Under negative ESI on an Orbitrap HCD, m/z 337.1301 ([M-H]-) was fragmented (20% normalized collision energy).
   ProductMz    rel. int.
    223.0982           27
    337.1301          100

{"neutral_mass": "338.1379", "candidate_formulas": "C14H22F3N2O2P (+0.8 ppm), C18H18N4O3 (-1.5 ppm), C17H26Cl2F2 (-1.7 ppm); 30 CHNOPSFCl formulas within 5 ppm", "formula": "C18H18N4O3", "fragments": "223.0982 C13H11N4-", "rdbe": "12", "smiles": "Cc1nn(-c2ccccc2)c2ncc(NC(=O)C3(O)CCOC3)cc12"}
